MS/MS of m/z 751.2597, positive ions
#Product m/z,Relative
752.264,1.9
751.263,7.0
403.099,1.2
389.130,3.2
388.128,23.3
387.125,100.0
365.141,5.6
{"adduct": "[2M+Na]+", "formula": "C17H18F2N4O3", "precursor_ion": "C34H36F4N8NaO6+", "rdbe": "10", "instrument": "Bruker timsTOF Pro 2", "collision_energy": "20 eV", "ccs": "265.0"}
